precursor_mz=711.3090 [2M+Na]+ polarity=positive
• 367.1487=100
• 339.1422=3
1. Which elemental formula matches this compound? C16H20N6O3
2. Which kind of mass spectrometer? Bruker timsTOF Pro 2
3. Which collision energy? 20 eV
4. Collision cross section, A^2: 256.8
